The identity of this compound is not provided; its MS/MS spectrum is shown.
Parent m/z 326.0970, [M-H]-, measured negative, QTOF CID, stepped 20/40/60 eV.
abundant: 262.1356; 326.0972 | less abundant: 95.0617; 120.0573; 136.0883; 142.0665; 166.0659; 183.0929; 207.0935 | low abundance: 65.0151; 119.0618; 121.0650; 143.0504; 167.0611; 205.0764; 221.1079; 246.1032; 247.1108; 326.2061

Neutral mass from [M-H]-: 326.0970 + 1.0073 = 327.1043 Da.
Tolerance 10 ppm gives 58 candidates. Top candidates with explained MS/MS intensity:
C8H19FN7O2PS +0.1 ppm, 100%
C17H17N3O2S +0.4 ppm, 100%
C14H18FN3O3S -3.1 ppm, 92%
C15H22NO3PS -4.7 ppm, 100%
Parsimony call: C17H17N3O2S (+0.4 ppm, RDBE 11) beats C15H22NO3PS, which covers the fragments equally but needs more heteroatom kinds.
Interpreting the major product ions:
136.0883 C7H10N3-, loss of C10H6O2S
120.0573 C6H6N3-, loss of C11H10O2S
95.0617 C5H7N2-, loss of C12H9NO2S
Identified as CCc1cc(NS(=O)(=O)c2cccc3ccccc23)nc(C)n1 (molecular formula C17H17N3O2S).
